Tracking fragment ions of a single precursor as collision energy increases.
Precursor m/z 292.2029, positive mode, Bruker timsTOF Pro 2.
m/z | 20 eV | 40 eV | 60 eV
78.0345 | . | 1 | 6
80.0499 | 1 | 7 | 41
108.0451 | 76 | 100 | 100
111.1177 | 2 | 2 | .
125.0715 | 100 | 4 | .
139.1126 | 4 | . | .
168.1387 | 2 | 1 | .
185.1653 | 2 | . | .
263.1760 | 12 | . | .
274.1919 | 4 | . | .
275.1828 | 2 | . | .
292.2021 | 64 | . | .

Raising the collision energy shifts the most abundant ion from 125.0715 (C6H9N2O+) to 108.0451 (C6H6NO+).
ADDUCT	[M+H]+
FRAGMENTS	263.1760 C15H23N2O2+; 125.0715 C6H9N2O+; 108.0451 C6H6NO+; 80.0499 C5H6N+
FORMULA	C16H25N3O2
SMILES	NCC(C(=O)NCc1ccc[nH]c1=O)C1CCCCCC1
NAME	3-amino-2-cycloheptyl-N-[(2-oxo-1,2-dihydropyridin-3-yl)methyl]propanamide
